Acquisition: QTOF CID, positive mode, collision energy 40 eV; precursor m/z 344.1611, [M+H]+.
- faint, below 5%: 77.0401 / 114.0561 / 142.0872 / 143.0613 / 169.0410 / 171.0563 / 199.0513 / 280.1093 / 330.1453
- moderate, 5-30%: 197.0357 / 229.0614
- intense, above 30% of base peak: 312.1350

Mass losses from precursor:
CH4O (methanol) to 312.1350
Candidate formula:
C18H21N3O4
Compound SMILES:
COC(=O)c1cc(C(=O)N2CCC(OC)CC2)n(-c2ccccc2)n1
